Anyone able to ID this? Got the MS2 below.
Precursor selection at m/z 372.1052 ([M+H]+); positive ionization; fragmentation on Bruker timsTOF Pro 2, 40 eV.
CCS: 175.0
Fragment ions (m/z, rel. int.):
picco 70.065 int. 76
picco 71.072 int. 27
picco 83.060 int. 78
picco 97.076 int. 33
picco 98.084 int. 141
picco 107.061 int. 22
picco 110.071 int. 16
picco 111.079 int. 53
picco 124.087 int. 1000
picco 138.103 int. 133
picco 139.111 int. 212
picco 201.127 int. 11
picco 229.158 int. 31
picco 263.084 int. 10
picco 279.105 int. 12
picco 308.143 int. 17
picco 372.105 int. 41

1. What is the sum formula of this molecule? C15H21N3O4S2
2. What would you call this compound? N-(1-ethyl-3,5-dimethyl-1H-pyrazol-4-yl)-5-methanesulfonyl-2-methylbenzene-1-sulfonamide
3. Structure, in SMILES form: CCn1nc(C)c(NS(=O)(=O)c2cc(S(C)(=O)=O)ccc2C)c1C
